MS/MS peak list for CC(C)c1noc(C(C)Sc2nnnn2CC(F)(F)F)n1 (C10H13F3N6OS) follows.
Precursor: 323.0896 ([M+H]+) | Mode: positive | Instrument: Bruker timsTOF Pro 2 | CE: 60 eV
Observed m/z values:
69.009  0.09
72.986  0.09
74.007  0.72
83.011  0.07
101.018  1.00
110.022  0.11
121.988  0.12
141.993  0.08
CCS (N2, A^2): 163.8
